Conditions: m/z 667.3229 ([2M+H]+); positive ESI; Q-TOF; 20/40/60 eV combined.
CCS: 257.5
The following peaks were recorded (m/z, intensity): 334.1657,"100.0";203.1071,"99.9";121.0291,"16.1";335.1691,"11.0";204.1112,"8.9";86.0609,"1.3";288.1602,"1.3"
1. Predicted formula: C18H23NO5
2. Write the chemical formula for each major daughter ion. 334.1657 C18H24NO5+, 203.1071 C13H15O2+, 121.0291 C7H5O2+
3. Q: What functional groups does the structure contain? carboxylic acid, amide, benzene ring, morpholine
4. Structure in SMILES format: O=C(O)C1COCCN1C(=O)c1cccc(OC2CCCCC2)c1
